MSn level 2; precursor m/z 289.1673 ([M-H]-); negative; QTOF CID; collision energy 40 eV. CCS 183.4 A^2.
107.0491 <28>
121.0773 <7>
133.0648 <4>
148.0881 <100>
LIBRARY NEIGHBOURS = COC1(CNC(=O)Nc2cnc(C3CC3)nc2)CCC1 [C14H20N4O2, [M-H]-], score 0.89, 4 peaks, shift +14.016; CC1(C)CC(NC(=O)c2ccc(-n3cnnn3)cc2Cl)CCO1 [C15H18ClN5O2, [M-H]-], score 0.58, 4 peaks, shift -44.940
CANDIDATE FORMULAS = C15H22N4O2 (+1.0 ppm), C12H23FN4O3 (-2.9 ppm), C13H27N2O3P (-4.7 ppm), C10H22F4N4O (+5.5 ppm), C8H19FN10O (+6.4 ppm); 11 CHNOPSFCl formulas within 10 ppm
FORMULA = C15H22N4O2
PRECURSOR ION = C15H21N4O2-
FRAGMENTS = 148.0881 C8H10N3-; 121.0773 C7H9N2-
RDBE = 7
SMILES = CCOC1CC(NC(=O)Nc2cnc(CC3CC3)nc2)C1
